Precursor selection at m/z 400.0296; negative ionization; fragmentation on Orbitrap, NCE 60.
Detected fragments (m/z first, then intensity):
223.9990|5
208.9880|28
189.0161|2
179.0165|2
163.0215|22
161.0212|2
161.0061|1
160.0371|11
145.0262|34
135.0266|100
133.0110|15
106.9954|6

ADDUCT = [M-H]-
FORMULA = C17H14F3NO3S2
GROUPS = sulfonamide, benzene ring, furan, thiophene, trifluoromethyl
SMILES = O=S(=O)(NCC(c1ccsc1)c1ccco1)c1cccc(C(F)(F)F)c1
